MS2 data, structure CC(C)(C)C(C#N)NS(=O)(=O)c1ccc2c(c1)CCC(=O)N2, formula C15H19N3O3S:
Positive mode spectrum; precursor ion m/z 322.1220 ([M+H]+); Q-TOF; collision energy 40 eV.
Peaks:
86.0961:43 = C5H12N+,91.0545:23 = C7H7+
104.0496:35 = C7H6N+,117.0577:20 = C8H7N+
118.0656:240 = C8H8N+,134.0606:83 = C8H8NO+
145.0525:44 = C9H7NO+,146.0606:999 = C9H8NO+
162.0556:698,174.0669:40
210.0223:308 = C9H8NO3S+,212.0375:33 = C9H10NO3S+
295.1094:43 = C14H19N2O3S+
